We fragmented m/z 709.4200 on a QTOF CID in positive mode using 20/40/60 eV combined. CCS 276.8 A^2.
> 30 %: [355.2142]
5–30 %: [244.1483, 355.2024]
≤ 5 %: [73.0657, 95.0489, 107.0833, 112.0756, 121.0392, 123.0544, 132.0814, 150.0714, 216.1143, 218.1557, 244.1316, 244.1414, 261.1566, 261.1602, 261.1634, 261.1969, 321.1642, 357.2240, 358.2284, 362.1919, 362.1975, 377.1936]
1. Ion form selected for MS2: [2M+H]+
2. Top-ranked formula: C20H26N4O2
3. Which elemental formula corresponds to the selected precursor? C40H53N8O4+
4. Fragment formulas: 355.2142 C20H27N4O2+
5. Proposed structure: C=Cn1nccc1C(=O)N1CCC2CCC(NC(=O)C34CC(C3)C4)C1C2
